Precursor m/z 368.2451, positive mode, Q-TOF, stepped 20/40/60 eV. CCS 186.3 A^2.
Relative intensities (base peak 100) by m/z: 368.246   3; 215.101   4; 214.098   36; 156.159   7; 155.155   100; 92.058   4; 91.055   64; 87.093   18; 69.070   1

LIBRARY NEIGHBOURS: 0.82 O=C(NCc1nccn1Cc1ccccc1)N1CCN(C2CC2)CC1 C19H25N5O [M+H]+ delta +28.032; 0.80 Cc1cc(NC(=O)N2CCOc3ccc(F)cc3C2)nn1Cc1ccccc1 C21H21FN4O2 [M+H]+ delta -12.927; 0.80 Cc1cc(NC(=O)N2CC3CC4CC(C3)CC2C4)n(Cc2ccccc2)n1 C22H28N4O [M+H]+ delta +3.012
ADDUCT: [M+H]+
NEUTRAL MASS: 367.2372
CANDIDATE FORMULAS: C13H31ClFN9 (+0.9 ppm), C21H29N5O (+1.7 ppm), C16H35FN3O3P (-5.9 ppm); 23 CHNOPSFCl formulas within 10 ppm
FORMULA: C21H29N5O
FRAGMENTS: 214.098 C12H12N3O+; 155.155 C9H19N2+; 91.055 C7H7+; 87.093 C4H11N2+
GROUPS: tertiary amine; urea; benzene ring; piperazine; pyrazole
SMILES: Cc1cc(NC(=O)N2CCN(C3CCCC3)CC2)n(Cc2ccccc2)n1
NAME: N-(1-benzyl-3-methyl-1H-pyrazol-5-yl)-4-cyclopentylpiperazine-1-carboxamide
